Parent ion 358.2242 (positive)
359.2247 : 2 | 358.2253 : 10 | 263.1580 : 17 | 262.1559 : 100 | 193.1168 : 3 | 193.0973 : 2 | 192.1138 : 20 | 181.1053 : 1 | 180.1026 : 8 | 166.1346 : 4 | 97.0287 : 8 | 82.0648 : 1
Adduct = [M+H]+
Neutral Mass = 357.2165
Formula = C19H27N5O2
Fragments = 262.1559 C14H20N3O2+; 192.1138 C10H14N3O+; 180.1026 C10H14NO2+; 166.1346 C9H16N3+; 97.0287 C5H5O2+
Smiles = Cc1ccn(C2CCN(C(=O)C3CCOC3c3cnn(C)c3C)CC2)n1
Name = 1-[(2S,3S)-2-(1,5-dimethyl-1H-pyrazol-4-yl)oxolane-3-carbonyl]-4-(3-methyl-1H-pyrazol-1-yl)piperidine
Instrument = Bruker timsTOF Pro 2
Collision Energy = 20 eV
Ccs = 177.4
